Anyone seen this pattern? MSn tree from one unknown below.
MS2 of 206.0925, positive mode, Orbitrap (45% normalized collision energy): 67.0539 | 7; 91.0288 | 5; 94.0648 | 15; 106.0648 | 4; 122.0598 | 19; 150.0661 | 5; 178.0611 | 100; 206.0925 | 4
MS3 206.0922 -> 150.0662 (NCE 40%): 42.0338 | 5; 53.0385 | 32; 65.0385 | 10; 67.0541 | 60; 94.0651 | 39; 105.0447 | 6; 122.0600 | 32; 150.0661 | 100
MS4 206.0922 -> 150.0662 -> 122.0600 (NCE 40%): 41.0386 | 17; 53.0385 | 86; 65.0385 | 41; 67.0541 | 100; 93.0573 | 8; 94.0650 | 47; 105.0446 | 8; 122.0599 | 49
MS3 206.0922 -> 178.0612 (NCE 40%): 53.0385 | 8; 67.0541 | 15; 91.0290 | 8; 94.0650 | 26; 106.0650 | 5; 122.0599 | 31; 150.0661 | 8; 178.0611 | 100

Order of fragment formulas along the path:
C10H12N3O2+ -(C3H4O)-> C7H8N3O+ -(N2)-> C7H8NO+
C10H12N3O2+ -(C2H4)-> C8H8N3O2+
1. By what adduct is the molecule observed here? [M+H]+
2. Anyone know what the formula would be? C10H11N3O2
3. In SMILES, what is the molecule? CCn1ncc2c(C(=O)O)cc(C)nc21
4. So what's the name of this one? 1-ethyl-6-methyl-1H-pyrazolo[3,4-b]pyridine-4-carboxylic acid
